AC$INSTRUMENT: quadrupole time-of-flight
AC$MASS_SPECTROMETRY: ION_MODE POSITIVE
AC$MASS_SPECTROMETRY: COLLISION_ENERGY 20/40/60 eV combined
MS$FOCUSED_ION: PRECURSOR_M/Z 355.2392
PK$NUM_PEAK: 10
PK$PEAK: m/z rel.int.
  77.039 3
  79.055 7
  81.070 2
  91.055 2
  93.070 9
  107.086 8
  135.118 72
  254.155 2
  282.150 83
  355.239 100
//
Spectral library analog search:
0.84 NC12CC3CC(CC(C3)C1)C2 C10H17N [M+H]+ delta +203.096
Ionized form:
[M+H]+
Elemental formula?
C22H30N2O2
Product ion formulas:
282.150 C18H20NO2+; 135.118 C10H15+; 93.070 C7H9+
What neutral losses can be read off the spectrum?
C4H11N (diethylamine) to 282.150
Known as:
N-[3-(diethylcarbamoyl)phenyl]adamantane-1-carboxamide
SMILES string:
CCN(CC)C(=O)c1cccc(NC(=O)C23CC4CC(CC(C4)C2)C3)c1
